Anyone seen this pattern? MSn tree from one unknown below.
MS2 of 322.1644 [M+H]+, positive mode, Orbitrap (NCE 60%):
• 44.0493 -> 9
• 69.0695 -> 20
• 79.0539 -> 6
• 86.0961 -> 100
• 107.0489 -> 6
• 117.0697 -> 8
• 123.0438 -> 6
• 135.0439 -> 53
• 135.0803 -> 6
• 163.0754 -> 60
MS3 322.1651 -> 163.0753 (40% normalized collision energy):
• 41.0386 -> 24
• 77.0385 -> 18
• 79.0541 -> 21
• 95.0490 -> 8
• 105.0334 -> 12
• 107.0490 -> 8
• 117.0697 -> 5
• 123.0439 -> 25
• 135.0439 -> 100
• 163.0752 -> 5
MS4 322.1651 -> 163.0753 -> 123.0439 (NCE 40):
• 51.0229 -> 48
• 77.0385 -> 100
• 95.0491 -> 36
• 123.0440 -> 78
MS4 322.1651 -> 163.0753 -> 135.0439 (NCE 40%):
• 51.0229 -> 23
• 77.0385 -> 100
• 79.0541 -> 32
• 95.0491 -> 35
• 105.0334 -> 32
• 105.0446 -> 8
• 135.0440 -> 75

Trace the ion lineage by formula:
C17H24NO5+ -(C7H13NO3)-> C10H11O2+ -(C3H4)-> C7H7O2+
C17H24NO5+ -(C7H13NO3)-> C10H11O2+ -(C2H4)-> C8H7O2+
Provide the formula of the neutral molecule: C17H23NO5. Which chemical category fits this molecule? Organic acids and derivatives / Carboxylic acids and derivatives. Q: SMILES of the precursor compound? C(=O)(Cc1ccc2c(c1)OCCCO2)NC(C(=O)O)C(C)CC.
